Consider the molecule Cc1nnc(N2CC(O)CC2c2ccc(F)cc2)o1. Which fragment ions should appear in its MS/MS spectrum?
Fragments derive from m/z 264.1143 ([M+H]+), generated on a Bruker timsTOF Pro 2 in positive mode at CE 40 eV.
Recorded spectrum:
83.0241=100;146.0529=54;127.0544=53;147.0600=49
142.0619=43;121.0452=24;162.0712=22;115.0544=17
CCS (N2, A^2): 156.0
